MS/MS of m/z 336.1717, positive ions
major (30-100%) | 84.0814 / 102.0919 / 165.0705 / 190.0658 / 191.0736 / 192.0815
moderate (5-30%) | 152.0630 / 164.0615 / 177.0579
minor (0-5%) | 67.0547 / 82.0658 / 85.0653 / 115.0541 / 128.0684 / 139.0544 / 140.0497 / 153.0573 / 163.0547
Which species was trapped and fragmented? [M+H]+
Anyone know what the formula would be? C20H21N3O2
What's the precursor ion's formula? C20H22N3O2+
What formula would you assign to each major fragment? 192.0815 C14H10N+, 190.0658 C14H8N+, 165.0705 C13H9+, 102.0919 C5H12NO+, 84.0814 C5H10N+
What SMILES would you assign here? N#Cc1ccccc1-c1ccc(CNC(=O)N2CCCC2CO)cc1
Instrument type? Bruker timsTOF Pro 2
Which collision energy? 60 eV
CCS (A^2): 172.9
